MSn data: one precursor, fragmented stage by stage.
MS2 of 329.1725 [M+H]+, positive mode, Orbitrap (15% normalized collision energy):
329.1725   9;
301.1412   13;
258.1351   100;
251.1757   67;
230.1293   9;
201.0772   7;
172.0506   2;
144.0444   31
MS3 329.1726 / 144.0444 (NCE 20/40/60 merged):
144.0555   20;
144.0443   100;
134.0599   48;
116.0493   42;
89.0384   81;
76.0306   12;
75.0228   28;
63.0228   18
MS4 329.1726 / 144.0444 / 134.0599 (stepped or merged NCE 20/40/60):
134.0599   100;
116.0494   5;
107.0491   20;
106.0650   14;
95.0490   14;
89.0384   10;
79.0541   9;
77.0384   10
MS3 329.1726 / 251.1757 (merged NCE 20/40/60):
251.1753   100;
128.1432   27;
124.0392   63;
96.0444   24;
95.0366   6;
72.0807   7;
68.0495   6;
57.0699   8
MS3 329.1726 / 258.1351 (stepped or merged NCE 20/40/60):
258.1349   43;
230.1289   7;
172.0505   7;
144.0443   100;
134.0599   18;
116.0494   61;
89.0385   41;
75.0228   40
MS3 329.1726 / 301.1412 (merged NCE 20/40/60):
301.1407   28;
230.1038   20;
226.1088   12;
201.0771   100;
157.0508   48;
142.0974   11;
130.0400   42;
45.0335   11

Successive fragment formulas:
C16H21N6O2+, minus C7H15N5O gives C9H6NO+
C16H21N6O2+, minus C3H5NO gives C13H16N5O+
C16H21N6O2+, minus C2H4 gives C14H17N6O2+
1. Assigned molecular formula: C16H20N6O2
2. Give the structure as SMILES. CCNC(=O)N1CCN(C(=O)c2cccc(-n3ccnn3)c2)CC1
